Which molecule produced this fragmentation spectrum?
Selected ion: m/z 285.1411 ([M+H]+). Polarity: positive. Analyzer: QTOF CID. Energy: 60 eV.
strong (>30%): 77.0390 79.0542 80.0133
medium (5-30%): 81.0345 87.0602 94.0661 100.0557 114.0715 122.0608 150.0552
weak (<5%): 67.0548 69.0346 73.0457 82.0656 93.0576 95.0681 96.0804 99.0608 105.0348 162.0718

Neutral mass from [M+H]+: 285.1411 - 1.0073 = 284.1338 Da.
Filtering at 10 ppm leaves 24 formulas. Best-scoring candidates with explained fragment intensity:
C14H18F2N2O2 +0.7 ppm, 100%
C9H16N8O3 -2.5 ppm, 89%
C17H17FN2O +4.7 ppm, 93%
C14H21FN2OS -7.2 ppm, 93%
Flag: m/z 150.0552 has no C17H17FN2O-derived formula; C14H18F2N2O2 gives C8H8NO2+.
Top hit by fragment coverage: C14H18F2N2O2 [+0.7 ppm, RDBE 6]
Given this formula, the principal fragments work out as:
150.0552 C8H8NO2+, loss of C6H11F2N
114.0715 C6H9FN+, loss of C8H10FNO2
100.0557 C5H7FN+, loss of C9H12FNO2
93.0576 C6H7N+, loss of C8H12F2NO2
87.0602 C5H8F+, loss of C9H11FN2O2
80.0133 C4H2NO+, loss of C10H17F2NO
79.0542 C6H7+, loss of C8H12F2N2O2
Output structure CC1CN(C(=O)c2onc3c2CCCC3)CCC1(F)F, formula C14H18F2N2O2.
